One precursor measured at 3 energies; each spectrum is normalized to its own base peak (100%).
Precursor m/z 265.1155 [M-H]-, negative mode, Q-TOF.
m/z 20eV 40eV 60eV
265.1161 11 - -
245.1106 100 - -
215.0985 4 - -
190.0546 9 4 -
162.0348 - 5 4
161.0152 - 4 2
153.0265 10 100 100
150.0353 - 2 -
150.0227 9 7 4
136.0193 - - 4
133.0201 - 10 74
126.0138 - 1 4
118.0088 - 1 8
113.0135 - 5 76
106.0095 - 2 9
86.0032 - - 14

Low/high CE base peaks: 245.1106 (C14H14FN2O-) / 153.0265 (C7H3F2N2-).
FRAGMENTS: 245.1106 C14H14FN2O-; 153.0265 C7H3F2N2-; 133.0201 C7H2FN2-; 113.0135 C7HN2-
FORMULA: C14H16F2N2O
SMILES: CC1(CO)CCCC1Nc1c(F)cc(C#N)cc1F
NAME: 3,5-difluoro-4-{[2-(hydroxymethyl)-2-methylcyclopentyl]amino}benzonitrile
